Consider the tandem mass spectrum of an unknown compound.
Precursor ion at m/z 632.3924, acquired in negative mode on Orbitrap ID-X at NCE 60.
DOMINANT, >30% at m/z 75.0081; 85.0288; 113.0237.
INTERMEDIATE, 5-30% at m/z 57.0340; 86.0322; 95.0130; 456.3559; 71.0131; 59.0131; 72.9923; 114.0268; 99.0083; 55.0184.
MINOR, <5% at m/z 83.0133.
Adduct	[M]-
Neutral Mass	632.3924
Formula	C36H56O9
Class	Prenol lipids / Terpene glycosides
Np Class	Terpenoids > Triterpenoids > Oleanane triterpenoids
Smiles	CC1(C)CCC2(C(=O)O)CCC3(C)C(=CCC4C5(C)CCC(OC6OC(C(=O)O)C(O)C(O)C6O)C(C)(C)C5CCC43C)C2C1
Name	Calenduloside E
